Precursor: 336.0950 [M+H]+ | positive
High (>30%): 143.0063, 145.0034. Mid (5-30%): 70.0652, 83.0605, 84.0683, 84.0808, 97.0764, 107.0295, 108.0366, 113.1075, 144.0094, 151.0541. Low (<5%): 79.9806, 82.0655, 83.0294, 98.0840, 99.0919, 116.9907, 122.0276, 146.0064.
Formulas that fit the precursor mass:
C13H19ClFN3O2S (+2.0 ppm), C18H16ClF2NO (-3.4 ppm), C9H23FN3O3PS2 (-7.5 ppm); 78 CHNOPSFCl formulas within 10 ppm
Predicted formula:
C13H19ClFN3O2S
Can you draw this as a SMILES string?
NS(=O)(=O)CCN1CCN(Cc2cc(F)ccc2Cl)CC1
Identity:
2-{4-[(2-chloro-5-fluorophenyl)methyl]piperazin-1-yl}ethane-1-sulfonamide
Instrument:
Bruker timsTOF Pro 2
CE:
60 eV
Collision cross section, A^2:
169.6
